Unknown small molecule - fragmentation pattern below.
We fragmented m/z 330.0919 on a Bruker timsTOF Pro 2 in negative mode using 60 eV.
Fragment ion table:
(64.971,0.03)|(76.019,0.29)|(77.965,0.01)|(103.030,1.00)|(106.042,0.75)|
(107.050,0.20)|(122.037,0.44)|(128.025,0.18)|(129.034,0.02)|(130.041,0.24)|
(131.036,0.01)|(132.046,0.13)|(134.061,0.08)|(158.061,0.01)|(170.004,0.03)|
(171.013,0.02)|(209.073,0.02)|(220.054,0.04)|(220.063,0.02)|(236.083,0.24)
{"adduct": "[M-H]-", "precursor_ion": "C16H16N3O3S-", "fragments": "130.041 C7H4N3-; 107.050 C7H7O-; 103.030 C6H3N2-; 76.019 C5H2N-", "formula": "C16H17N3O3S", "rdbe": "10", "smiles": "CCOc1ccc(S(=O)(=O)NCc2cncc(C#N)c2)cc1C"}
